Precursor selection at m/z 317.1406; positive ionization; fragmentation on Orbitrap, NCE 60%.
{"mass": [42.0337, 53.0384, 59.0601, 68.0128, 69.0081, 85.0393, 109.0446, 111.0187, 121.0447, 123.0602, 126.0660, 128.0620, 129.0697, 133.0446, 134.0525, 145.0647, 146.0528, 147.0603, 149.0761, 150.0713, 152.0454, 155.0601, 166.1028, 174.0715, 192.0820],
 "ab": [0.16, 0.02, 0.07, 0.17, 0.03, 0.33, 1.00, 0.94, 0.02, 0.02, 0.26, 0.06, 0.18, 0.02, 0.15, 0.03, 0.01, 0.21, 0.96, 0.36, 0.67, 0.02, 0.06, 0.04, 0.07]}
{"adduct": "[M+H]+", "neutral_mass": "316.1336", "formula": "C16H17FN4O2", "rdbe": "10", "groups": "methoxy, urea, benzene ring, pyrimidine, aryl fluoride", "smiles": "COc1cc(NC(=O)N2CCc3cccc(F)c3C2C)ncn1"}
